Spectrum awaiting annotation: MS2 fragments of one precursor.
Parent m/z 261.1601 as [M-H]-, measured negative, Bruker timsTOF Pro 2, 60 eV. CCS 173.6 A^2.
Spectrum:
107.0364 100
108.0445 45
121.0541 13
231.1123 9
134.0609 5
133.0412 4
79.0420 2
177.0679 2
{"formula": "C15H22N2O2", "smiles": "CCC1CCCCCN1C(=O)c1cncc(C)c1O"}
